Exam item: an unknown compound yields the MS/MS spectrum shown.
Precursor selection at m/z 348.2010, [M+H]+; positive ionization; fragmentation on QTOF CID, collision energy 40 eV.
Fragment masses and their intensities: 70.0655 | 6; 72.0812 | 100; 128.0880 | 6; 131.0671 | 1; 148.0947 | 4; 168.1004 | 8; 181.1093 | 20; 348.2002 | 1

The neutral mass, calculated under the [M+H]+ assumption, is 348.2010 - 1.0073 = 347.1937 Da.
Formula: C15H24F3N5O, +1.2 ppm, RDBE 5 (one of 25 candidates at 10 ppm).
Fragment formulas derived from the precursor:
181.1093 C8H13N4O+, loss of C7H12F3N
168.1004 C7H13F3N+, loss of C8H12N4O
128.0880 C7H11FN+, loss of C8H14F2N4O
72.0812 C4H10N+, loss of C11H15F3N4O
70.0655 C4H8N+, loss of C11H17F3N4O; pyrrolinium (proline/pyrrolidine immonium)
Bond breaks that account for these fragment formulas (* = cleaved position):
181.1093 *C(=O)Nc1ccn(CCN(C)C)n1
168.1004 *N1CCC(C(F)(F)F)C1(C)C
72.0812 *CCN(C)C
70.0655 *CCN(C)C
Correct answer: CN(C)CCn1ccc(NC(=O)N2CCC(C(F)(F)F)C2(C)C)n1 with formula C15H24F3N5O
